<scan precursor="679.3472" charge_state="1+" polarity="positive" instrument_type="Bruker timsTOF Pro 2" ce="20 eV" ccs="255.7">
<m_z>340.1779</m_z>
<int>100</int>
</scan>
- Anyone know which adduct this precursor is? [2M+H]+
- Molecular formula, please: C18H21N5O2
- For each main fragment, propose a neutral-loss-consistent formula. 340.1779 C18H22N5O2+
- RDBE: 11
